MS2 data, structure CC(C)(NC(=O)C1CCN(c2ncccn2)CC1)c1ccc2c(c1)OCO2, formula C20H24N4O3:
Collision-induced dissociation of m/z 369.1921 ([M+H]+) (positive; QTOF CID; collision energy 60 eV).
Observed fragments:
strong (>30%): 105.0708 [C8H9+] 163.0763 [C10H11O2+] 133.0656 [C9H9O+] 135.0447
medium (5-30%): 103.0551 [C8H7+] 79.0555 [C6H7+] 77.0398 [C6H5+] 108.0566 [C5H6N3+]
CCS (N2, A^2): 178.4
